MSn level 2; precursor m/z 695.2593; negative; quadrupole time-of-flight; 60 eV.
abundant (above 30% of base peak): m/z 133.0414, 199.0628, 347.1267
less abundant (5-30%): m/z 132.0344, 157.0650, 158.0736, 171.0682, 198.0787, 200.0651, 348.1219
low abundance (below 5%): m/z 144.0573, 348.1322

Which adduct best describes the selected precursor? [2M-H]-. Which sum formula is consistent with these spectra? C18H16N6O2. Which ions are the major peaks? 347.1267 C18H15N6O2-; 171.0682 C9H7N4-; 158.0736 C9H8N3-; 144.0573 C8H6N3-; 133.0414 C7H5N2O-. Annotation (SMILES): c1c(OC)cccc1-c1noc(NCc2cccc(-c3nnc[nH]3)c2)n1.
